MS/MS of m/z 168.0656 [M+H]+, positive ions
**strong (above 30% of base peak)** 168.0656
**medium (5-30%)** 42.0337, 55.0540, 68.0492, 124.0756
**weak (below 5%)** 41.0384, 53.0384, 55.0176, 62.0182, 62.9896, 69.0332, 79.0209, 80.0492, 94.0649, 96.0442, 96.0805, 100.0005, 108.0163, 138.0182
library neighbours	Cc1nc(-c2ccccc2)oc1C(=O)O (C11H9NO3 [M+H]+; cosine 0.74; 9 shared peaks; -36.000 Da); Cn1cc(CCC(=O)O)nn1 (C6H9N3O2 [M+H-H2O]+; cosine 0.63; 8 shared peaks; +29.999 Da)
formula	C8H9NO3
fragments	124.0756 C7H10NO+; 94.0649 C6H8N+; 68.0492 C4H6N+
smiles	Cc1nc(C2CC2)oc1C(=O)O
instrument	Orbitrap ID-X
collision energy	stepped or merged NCE 20/45/60
